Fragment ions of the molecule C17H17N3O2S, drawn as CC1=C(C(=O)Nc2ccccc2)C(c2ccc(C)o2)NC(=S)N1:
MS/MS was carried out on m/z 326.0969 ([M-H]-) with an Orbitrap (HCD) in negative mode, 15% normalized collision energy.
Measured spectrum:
57.0339 4
57.9750 100 CNS-
173.0706 25 C10H9N2O-
207.0578 7
233.0371 4
244.0533 5
267.1120 4 C16H15N2O2-
268.0530 25
292.1071 14
326.0944 11 C17H16N3O2S-
